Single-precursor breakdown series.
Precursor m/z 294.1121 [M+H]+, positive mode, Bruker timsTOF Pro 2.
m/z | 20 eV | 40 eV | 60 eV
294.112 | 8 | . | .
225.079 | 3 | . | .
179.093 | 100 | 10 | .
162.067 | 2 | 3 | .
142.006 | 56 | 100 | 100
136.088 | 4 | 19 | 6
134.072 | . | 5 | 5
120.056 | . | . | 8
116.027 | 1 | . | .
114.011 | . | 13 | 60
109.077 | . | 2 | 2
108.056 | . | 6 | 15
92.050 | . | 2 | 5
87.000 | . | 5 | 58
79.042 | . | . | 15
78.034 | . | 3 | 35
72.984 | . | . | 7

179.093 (C8H11N4O+) dominates at low energy and 142.006 (C6H5ClNO+) at high energy.
Note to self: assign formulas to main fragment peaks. 179.093 C8H11N4O+; 142.006 C6H5ClNO+; 136.088 C7H10N3+; 114.011 C5H5ClN+; 108.056 C5H6N3+; 79.042 C5H5N+; 78.034 C5H4N+. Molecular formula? C13H16ClN5O. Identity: 1-(4-chloro-1-methyl-1H-pyrrole-2-carbonyl)-2-(1H-1,2,4-triazol-3-yl)piperidine. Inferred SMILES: Cn1cc(Cl)cc1C(=O)N1CCCCC1c1nc[nH]n1.
